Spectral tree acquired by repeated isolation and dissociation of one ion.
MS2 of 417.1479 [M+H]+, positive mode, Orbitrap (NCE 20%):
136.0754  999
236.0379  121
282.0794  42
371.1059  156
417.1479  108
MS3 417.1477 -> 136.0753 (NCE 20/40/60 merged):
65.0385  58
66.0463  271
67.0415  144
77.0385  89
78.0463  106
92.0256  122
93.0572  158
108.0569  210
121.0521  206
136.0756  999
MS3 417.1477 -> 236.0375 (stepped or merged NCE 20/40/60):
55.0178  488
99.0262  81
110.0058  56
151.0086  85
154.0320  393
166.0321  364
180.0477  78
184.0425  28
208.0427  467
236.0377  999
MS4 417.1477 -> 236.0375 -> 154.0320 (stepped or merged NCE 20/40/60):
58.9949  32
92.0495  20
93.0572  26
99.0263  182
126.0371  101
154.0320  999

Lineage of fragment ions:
C21H25N2O5S+ -(C13H15NO4S)-> C8H10NO+
C21H25N2O5S+ -(C10H15NO2)-> C11H10NO3S+ -(C4H2O2)-> C7H8NOS+
1. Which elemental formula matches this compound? C21H24N2O5S
2. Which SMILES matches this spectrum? CCOC(=O)c1cc(CC)sc1NC(=O)C1CC(=O)N(c2ccc(OC)cc2)C1
